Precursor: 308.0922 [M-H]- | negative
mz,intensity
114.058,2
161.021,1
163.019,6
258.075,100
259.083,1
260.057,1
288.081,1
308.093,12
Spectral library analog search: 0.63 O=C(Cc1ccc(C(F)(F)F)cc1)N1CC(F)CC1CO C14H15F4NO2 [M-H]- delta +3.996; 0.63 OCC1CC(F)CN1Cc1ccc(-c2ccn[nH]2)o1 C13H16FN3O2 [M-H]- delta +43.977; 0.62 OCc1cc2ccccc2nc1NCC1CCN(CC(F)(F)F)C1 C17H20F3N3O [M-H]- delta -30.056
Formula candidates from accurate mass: C13H15F4NO3 (+2.2 ppm), C11H21ClN3O3P (-4.6 ppm), C12H21Cl2N3O2 (-5.2 ppm), C8H18F3N3O4S (+8.0 ppm); 47 CHNOPSFCl formulas within 10 ppm
Which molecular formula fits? C13H15F4NO3
Which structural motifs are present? amide; alcohol; benzene ring; trifluoromethyl; aryl fluoride
Suggested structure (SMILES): CCC(CO)(CO)NC(=O)c1cc(C(F)(F)F)ccc1F
MS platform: Bruker timsTOF Pro 2
CE: 20 eV
Collision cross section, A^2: 171.5
